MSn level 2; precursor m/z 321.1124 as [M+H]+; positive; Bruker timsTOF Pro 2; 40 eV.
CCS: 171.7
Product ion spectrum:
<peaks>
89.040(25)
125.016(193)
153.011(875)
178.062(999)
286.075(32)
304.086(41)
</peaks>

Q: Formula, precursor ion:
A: C15H18ClN4O2+
Q: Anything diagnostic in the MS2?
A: 125.016 = chlorobenzyl
Q: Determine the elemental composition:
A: C15H17ClN4O2
Q: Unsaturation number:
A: 9
Q: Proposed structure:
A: Cc1ccc(C(=O)Nc2c(C(C)C)n[nH]c2C(N)=O)c(Cl)c1
